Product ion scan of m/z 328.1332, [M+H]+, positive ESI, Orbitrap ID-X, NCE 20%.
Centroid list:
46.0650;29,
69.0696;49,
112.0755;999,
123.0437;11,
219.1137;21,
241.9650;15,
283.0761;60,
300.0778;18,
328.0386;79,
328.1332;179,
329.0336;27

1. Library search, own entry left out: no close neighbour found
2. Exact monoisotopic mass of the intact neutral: 327.1253
3. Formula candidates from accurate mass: C7H18F5N7S (-1.6 ppm), C14H21N3O4S (+2.0 ppm), C11H19F6NO3 (-3.0 ppm); 27 CHNOPSFCl formulas within 5 ppm
4. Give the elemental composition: C14H21N3O4S
5. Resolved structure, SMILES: C1CCCN(C(=O)Oc2cccc(NS(=O)(=O)N(C)C)c2)C1
